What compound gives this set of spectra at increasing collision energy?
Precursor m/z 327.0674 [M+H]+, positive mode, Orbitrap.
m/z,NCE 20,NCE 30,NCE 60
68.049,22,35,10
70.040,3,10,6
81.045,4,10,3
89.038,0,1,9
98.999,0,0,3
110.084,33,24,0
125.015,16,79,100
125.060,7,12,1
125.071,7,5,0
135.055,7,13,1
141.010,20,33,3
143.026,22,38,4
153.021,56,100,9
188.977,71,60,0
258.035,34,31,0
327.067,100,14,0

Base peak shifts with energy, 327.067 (C13H16ClN4O2S+) first, then 125.015 (C7H6Cl+) at the top of the ramp.
Q: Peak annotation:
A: 258.035 C11H13ClNO2S+, 188.977 C7H6ClO2S+, 125.015 C7H6Cl+, 81.045 C4H5N2+, 68.049 C4H6N+
Q: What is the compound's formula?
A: C13H15ClN4O2S
Q: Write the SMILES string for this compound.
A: c1cc(C)c(S(=O)(=O)N2CCC(n3ccnn3)C2)cc1Cl
